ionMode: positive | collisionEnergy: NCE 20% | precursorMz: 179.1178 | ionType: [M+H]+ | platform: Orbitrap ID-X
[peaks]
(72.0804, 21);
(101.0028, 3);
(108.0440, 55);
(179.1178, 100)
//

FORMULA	C10H14N2O
SMILES	CCN(CC)C(=O)c1cccnc1
NAME	Nikethamide
